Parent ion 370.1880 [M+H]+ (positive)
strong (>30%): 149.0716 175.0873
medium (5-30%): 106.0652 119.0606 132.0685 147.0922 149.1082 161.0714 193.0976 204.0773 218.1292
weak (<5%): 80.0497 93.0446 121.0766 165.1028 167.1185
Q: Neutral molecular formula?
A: C19H23N5O3
Q: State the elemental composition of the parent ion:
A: C19H24N5O3+
Q: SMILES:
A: CC1Cc2c(nn(C)c2C(=O)NCCn2c(=O)[nH]c3ccccc32)C(C)O1
Q: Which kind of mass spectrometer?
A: Bruker timsTOF Pro 2
Q: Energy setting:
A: 40 eV
Q: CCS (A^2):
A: 192.7
